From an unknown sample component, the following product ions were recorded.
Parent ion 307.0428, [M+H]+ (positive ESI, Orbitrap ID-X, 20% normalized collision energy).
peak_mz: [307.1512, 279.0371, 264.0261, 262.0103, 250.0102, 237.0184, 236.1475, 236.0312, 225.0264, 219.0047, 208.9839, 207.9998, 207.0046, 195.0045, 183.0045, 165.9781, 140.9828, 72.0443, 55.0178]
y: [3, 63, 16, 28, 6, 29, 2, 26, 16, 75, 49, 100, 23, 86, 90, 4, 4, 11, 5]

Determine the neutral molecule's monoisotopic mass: 306.0358. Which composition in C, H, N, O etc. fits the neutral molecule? C11H10N6OS2. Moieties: amide, thiophene, thiazole. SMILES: O=C(CCn1cnnn1)Nc1nc(-c2cccs2)cs1.
